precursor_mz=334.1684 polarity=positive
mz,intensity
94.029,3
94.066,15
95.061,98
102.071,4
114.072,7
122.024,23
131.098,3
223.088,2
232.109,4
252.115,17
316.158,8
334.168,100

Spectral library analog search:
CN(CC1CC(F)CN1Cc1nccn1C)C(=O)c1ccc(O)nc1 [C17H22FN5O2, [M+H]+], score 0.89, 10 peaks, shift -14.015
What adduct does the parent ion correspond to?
[M+H]+
neutral_monoisotopic_mass:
333.1601
Determine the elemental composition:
C16H20FN5O2
Annotated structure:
Cn1ccnc1CN1CC(F)CC1CNC(=O)c1cccnc1O
Instrument:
Bruker timsTOF Pro 2
Energy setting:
20/40/60 eV combined
Collision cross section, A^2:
173.7
